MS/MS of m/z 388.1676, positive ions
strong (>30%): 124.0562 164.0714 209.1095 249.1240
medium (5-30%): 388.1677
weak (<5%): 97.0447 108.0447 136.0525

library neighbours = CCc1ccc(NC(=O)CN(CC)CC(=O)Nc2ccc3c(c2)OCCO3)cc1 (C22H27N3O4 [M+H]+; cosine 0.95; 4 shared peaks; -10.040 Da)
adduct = [M+H]+
formula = C20H22FN3O4
precursor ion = C20H23FN3O4+
groups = amide; tertiary amine; benzene ring; aryl fluoride
smiles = c12ccc(NC(=O)CN(CC)CC(=O)Nc3ccc(F)cc3)cc1OCCO2
instrument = Bruker timsTOF Pro 2
collision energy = stepped 20/40/60 eV
ccs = 199.6
